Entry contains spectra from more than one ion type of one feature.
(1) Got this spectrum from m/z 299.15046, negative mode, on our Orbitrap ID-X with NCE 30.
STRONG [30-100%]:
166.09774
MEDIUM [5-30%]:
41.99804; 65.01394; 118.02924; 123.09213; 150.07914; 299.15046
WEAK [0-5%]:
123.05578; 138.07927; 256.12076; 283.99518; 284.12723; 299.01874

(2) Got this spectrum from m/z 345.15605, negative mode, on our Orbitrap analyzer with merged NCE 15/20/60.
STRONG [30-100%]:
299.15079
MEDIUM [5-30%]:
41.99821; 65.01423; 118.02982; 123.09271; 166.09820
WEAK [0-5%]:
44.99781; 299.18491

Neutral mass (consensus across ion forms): 300.1577 from 299.15046 as [M-H]-, 300.1578 from 345.15605 as [M+HCOO]-
Which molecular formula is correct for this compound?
C16H20N4O2
Fragment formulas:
from the [M-H]- precursor, 166.09774 C8H12N3O-, 123.09213 C7H11N2-, 118.02924 C7H4NO-, 65.01394 C3HN2-, 41.99804 CNO-
Output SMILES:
COc1ccc(C=NNC(=O)c2cc(C(C)(C)C)[nH]n2)cc1
